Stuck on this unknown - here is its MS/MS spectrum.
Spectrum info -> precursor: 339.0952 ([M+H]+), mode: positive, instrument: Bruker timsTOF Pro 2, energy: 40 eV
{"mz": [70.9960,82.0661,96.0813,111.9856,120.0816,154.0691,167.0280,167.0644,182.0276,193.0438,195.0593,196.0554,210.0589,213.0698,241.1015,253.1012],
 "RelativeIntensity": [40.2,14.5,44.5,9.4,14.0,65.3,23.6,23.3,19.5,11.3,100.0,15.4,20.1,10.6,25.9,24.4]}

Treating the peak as [M+H]+ leaves a neutral of 339.0952 - 1.0073 = 338.0879 Da.
Mass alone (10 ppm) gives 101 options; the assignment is C14H18N4O2S2, error +2.4 ppm, RDBE 8.
Candidate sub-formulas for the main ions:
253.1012 C12H17N2O2S+, loss of C2H2N2S
241.1015 C11H17N2O2S+, loss of C3H2N2S
210.0589 C10H12NO2S+, loss of C4H7N3S
195.0593 C9H11N2OS+, loss of C5H8N2OS
182.0276 C8H8NO2S+, loss of C6H11N3S
167.0644 C8H11N2S+, loss of C6H8N2O2S
154.0691 C8H12NS+, loss of C6H7N3O2S
96.0813 C6H10N+, loss of C8H9N3O2S2
82.0661 C5H8N+, loss of C9H11N3O2S2
Output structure CCOC(=O)c1csc(C2CCN(Cc3csnn3)CC2)n1, formula C14H18N4O2S2.
